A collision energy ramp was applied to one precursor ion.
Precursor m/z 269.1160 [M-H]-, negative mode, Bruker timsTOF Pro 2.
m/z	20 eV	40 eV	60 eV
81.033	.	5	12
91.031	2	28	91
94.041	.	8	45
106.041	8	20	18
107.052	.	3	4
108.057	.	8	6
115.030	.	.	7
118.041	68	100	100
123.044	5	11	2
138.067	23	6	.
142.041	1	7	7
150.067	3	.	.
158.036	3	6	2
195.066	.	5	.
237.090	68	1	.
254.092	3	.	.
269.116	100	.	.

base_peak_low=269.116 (C13H13N6O-); base_peak_high=118.041 (C6H4N3-)
Q: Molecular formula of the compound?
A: C13H14N6O
Q: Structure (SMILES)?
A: COC1CC(c2ncn[nH]2)N(c2cc(C#N)ccn2)C1
